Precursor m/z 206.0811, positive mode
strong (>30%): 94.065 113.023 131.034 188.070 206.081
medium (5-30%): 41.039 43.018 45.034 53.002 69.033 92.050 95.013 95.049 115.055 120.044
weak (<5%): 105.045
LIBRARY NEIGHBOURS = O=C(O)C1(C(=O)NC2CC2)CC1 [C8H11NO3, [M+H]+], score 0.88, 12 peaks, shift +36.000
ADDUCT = [M+H]+
CANDIDATE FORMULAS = C11H11NO3 (-0.3 ppm), C9H13F2NS (+0.7 ppm), C6H12ClN5O (+3.8 ppm); 4 CHNOPSFCl formulas within 5 ppm
FORMULA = C11H11NO3
SMILES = O=C(O)C1(C(=O)Nc2ccccc2)CC1
INSTRUMENT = Orbitrap ID-X
COLLISION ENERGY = merged NCE 15/20/60
